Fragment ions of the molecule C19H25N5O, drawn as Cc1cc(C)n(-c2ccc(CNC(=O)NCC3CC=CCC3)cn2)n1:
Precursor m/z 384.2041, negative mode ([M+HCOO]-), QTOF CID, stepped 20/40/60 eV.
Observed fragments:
| mass/charge | Height | assignment |
| ---: | ---: | ---: |
| 95.0609 | 18 | C5H7N2- |
| 172.0881 | 59 | C10H10N3- |
| 244.1120 | 3 |  |
| 244.1219 | 4 | C12H14N5O- |
| 338.1978 | 100 | C19H24N5O- |
| 384.2070 | 2 |  |
CCS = 205.1
